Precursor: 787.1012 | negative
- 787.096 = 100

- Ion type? [M-H]-
- Candidate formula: C34H28O22
- Which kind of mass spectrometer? Orbitrap ID-X
- Energy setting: NCE 20%
